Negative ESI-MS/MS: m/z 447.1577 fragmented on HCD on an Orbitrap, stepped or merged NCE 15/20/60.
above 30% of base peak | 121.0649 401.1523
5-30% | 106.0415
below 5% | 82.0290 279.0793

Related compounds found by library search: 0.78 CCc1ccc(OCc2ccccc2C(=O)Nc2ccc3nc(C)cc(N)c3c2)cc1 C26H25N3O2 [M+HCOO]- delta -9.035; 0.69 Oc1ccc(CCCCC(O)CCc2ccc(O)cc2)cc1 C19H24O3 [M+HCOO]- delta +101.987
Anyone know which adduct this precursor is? [M+HCOO]-
Possible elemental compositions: C14H23FN8O3S (-0.7 ppm), C15H31ClN2O6S (+0.9 ppm), C22H24F2N2OS (+4.4 ppm), C21H26N2O4S (-4.6 ppm), C12H28FN6O4PS (-4.8 ppm); 64 CHNOPSFCl formulas within 5 ppm
What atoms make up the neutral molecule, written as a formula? C21H26N2O4S
Can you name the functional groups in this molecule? lactam; sulfonamide; benzene ring
Translate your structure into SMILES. CCc1ccc(OCCCNS(=O)(=O)c2ccc(C3CNC(=O)C3)cc2)cc1
Proper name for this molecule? N-[3-(4-ethylphenoxy)propyl]-4-(5-oxopyrrolidin-3-yl)benzenesulfonamide
